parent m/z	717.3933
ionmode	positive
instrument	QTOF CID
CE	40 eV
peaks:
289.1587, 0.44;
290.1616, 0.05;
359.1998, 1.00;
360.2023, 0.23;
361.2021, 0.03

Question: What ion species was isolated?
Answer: [2M+H]+
Question: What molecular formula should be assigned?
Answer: C17H30N2O4S
Question: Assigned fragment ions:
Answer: 359.1998 C17H31N2O4S+
